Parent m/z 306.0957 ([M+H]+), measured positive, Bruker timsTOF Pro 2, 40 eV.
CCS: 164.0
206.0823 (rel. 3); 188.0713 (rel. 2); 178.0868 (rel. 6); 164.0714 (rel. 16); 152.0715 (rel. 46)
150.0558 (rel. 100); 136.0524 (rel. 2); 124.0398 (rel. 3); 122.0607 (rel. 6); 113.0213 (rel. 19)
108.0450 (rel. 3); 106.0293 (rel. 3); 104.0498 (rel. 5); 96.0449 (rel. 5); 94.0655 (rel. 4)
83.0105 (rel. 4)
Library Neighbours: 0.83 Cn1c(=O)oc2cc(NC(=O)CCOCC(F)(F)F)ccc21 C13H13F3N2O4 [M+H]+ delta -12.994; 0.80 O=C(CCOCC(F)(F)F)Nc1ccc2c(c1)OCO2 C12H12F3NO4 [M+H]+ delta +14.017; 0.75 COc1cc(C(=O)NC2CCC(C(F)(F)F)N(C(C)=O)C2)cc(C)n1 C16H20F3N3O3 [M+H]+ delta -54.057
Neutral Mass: 305.0875
Formula: C13H14F3NO4
Fragments: 178.0868 C10H12NO2+, 113.0213 C3H4F3O+, 104.0498 C7H6N+
Smiles: O=C(CCOCC(F)(F)F)Nc1ccc2c(c1)OCCO2
Name: N-(2,3-dihydro-1,4-benzodioxin-6-yl)-3-(2,2,2-trifluoroethoxy)propanamide
